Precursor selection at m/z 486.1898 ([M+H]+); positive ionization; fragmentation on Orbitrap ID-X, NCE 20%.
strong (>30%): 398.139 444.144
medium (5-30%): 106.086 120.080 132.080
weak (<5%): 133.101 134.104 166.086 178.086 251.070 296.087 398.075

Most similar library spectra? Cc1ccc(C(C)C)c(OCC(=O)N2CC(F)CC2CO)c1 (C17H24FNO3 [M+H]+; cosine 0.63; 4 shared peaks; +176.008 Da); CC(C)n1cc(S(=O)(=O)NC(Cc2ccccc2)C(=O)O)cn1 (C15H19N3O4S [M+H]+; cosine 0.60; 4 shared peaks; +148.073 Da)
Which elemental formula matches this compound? C29H27NO6
State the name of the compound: EiM07-30168
Inferred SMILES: CC(C)OC(=O)C(Cc1ccccc1)NC(=O)COc1ccc2c(-c3ccccc3)cc(=O)oc2c1
